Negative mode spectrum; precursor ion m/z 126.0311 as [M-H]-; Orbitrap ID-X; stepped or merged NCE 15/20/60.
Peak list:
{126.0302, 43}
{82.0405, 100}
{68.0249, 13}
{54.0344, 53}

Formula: C4H5N3O2
Fragments: 82.0405 C3H4N3-, 68.0249 C2H2N3-
Neutral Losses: CO2 (carbon dioxide) to 82.0405
Smiles: O=C(O)Cn1ccnn1
